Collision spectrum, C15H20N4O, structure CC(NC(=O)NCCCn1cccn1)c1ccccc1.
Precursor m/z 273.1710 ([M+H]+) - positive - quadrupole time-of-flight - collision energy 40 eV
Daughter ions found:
strong (>30%): 105.0702 109.0764
medium (5-30%): 79.0544 81.0448 152.0824
weak (<5%): 77.0386 101.0710 103.0550
CCS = 162.2
